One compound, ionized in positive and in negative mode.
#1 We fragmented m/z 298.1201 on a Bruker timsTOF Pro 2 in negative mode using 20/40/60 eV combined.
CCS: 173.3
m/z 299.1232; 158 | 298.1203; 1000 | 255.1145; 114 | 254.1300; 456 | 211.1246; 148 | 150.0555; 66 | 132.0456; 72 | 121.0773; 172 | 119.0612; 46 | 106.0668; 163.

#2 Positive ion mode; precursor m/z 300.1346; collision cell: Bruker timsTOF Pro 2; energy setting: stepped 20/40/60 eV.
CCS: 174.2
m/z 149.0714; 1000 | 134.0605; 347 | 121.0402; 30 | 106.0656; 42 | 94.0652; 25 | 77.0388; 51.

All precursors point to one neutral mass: 299.1274 from 298.1201 as [M-H]-; 299.1273 from 300.1346 as [M+H]+.
{"formula": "C16H17N3O3", "fragments": "from the [M-H]- precursor, 254.1300 C15H16N3O-, 150.0555 C8H8NO2-, 132.0456 C8H6NO-, 121.0773 C7H9N2-, 106.0668 C7H8N-", "smiles": "Cc1cc(C(=O)O)ccc1NC(=O)c1n[nH]c2c1CCCC2"}
